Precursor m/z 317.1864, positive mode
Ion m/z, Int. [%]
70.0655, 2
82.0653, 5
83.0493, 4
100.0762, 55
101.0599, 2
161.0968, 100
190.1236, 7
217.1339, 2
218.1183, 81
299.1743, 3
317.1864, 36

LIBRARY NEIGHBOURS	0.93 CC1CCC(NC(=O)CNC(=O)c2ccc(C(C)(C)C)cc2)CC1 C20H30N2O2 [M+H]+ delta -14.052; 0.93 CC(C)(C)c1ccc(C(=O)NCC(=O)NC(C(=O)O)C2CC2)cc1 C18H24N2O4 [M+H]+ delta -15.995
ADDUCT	[M+H]+
CANDIDATE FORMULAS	C11H24N8OS (-0.8 ppm), C18H24N2O3 (+1.4 ppm), C18H24F4 (-7.2 ppm); 24 CHNOPSFCl formulas within 10 ppm
FORMULA	C18H24N2O3
SMILES	CC(C)(C)c1ccc(C(=O)NCC(=O)N2CCC23COC3)cc1
INSTRUMENT	Bruker timsTOF Pro 2
COLLISION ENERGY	20 eV
CCS	186.3
